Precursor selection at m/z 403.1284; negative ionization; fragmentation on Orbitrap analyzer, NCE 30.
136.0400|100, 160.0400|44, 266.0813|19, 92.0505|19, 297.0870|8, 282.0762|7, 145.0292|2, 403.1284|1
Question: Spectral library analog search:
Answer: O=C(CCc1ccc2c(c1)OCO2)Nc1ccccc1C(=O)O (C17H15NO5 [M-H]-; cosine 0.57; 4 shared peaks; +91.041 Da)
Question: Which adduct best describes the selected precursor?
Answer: [M-H]-
Question: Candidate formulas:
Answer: C17H25ClN2O7 (+1.6 ppm), C13H18F2N8O5 (-2.8 ppm), C20H30Cl2O2S (+3.3 ppm), C23H20N2O5 (-3.8 ppm); 85 CHNOPSFCl formulas within 5 ppm
Question: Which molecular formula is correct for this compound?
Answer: C23H20N2O5
Question: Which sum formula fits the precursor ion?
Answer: C23H19N2O5-
Question: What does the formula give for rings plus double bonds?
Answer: 15
Question: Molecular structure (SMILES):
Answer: O=C(O)c1ccc(NC(=O)C(Cc2ccc(O)cc2)NC(=O)c2ccccc2)cc1
Question: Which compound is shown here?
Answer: bentiromide
